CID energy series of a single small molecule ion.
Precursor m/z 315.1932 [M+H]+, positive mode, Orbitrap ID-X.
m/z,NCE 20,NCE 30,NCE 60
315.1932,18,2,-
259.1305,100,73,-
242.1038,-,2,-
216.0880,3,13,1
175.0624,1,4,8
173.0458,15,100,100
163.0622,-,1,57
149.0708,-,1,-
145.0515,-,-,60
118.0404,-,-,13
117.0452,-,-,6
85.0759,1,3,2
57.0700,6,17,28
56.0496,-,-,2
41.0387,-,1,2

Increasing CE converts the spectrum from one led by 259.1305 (C12H15N6O+) to one led by 173.0458 (C8H5N4O+).
Assigned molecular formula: C16H22N6O
SMILES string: CC(C)(C)N1CCN(C(=O)c2ccc(-c3nc[nH]n3)nc2)CC1
